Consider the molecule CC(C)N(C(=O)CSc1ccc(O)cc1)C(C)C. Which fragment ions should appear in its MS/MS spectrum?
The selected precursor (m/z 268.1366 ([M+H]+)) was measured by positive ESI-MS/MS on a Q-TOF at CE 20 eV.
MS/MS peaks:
strong (>30%): 102.1281 [C6H16N+] 139.0217 [C7H7OS+] 226.0902 [C11H16NO2S+] 268.1370 [C14H22NO2S+]
medium (5-30%): 174.0951 [C8H16NOS+]
weak (<5%): 100.0758 [C5H10NO+] 132.0485 [C5H10NOS+] 166.0322 [C8H8NOS+] 184.0438 [C8H10NO2S+] 228.0862
CCS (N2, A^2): 160.8
